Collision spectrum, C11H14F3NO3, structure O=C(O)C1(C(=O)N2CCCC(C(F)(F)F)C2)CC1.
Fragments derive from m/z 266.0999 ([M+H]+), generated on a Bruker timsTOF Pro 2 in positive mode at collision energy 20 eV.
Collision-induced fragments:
95.013 8 C5H3O2+
97.029 39 C5H5O2+
113.024 54 C5H5O3+
154.084 18 C6H11F3N+
180.064 14 C7H9F3NO+
248.090 100 C11H13F3NO2+
266.100 27 C11H15F3NO3+
Collision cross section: 149.9
